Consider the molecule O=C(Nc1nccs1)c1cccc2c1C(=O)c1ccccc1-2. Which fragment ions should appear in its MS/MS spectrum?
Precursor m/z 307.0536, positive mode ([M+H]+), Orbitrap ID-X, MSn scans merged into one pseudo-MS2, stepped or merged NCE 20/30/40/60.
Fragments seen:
150.0463:266 151.0541:999 169.0648:242 179.0491:345 207.0440:817 207.0552:217 307.0532:158
